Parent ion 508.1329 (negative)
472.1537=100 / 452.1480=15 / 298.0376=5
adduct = [M+Cl]-
neutral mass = 473.1630
candidate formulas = C23H25ClFN5O3 (+1.1 ppm), C18H29Cl2N9S (-1.8 ppm), C18H30F2NO9P (+1.8 ppm), C18H33ClF5NOS2 (+4.8 ppm); 134 CHNOPSFCl formulas within 5 ppm
formula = C23H25ClFN5O3
class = Amino acids, peptides, and analogues
smiles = CNC(=O)CN1CCC(Oc2cc3c(Nc4cccc(Cl)c4F)ncnc3cc2OC)CC1
name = Sapitinib
instrument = Orbitrap ID-X
collision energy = NCE 20
